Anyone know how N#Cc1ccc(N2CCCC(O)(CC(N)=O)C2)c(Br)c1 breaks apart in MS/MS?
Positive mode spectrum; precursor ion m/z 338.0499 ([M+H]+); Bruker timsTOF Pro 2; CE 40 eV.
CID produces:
major, >30% | 275.018 [C13H12BrN2+]
moderate, 5-30% | 208.971 [C8H6BrN2+] 195.092 [C13H11N2+] 259.995 [C12H9BrN2+]
minor, <5% | 181.076 [C12H9N2+] 168.069 [C11H8N2+] 206.955 [C8H4BrN2+]
Collision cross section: 167.5
